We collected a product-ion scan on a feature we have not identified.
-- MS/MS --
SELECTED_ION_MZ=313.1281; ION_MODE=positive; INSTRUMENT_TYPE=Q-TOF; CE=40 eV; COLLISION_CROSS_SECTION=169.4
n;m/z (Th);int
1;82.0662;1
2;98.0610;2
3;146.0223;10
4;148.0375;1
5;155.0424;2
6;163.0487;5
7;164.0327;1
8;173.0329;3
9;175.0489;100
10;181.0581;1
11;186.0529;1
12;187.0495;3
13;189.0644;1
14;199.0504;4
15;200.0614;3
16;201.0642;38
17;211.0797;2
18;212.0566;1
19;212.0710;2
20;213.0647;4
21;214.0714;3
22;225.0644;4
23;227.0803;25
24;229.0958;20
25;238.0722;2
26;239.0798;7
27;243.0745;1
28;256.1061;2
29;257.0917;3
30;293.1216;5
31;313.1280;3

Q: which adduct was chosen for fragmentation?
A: [M+H]+
Q: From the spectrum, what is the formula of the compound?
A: C14H15F3N4O
Q: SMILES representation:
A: Cc1noc(C2CCN(c3ccc(C(F)(F)F)cn3)CC2)n1
